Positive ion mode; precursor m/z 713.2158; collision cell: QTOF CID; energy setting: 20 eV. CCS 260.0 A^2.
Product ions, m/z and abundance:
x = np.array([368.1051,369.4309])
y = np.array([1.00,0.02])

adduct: [2M+Na]+
neutral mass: 345.1147
formula: C17H19N3O3S
rdbe: 10
